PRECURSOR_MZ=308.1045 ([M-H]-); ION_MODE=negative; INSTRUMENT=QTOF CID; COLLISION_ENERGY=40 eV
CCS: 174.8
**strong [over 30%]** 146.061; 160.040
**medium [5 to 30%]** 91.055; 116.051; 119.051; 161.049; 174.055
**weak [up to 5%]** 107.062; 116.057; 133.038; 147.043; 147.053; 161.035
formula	C17H15N3O3
groups	amide, imide, benzene ring, pyridine
smiles	c1cc(C)c(NC(=O)CN2C(=O)c3ccc(C)cc3C2=O)cn1
